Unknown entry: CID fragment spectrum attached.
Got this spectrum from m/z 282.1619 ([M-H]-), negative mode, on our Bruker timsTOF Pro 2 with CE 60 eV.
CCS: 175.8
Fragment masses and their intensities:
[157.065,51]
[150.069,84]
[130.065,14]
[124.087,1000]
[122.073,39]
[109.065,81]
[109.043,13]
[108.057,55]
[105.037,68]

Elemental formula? C17H21N3O. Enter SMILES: CCc1n[nH]c(NC(=O)C2CCc3ccccc3C2)c1C.
